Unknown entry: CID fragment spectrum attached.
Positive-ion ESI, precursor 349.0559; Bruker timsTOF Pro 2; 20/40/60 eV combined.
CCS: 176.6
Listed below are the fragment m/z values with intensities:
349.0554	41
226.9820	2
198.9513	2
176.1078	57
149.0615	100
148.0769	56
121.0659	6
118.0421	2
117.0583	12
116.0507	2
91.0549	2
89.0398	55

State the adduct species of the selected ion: [M+H]+. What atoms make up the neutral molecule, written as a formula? C16H17BrN2O2. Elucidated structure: CCN(C(=O)c1ccc(COC)cc1)c1ccc(Br)cn1.
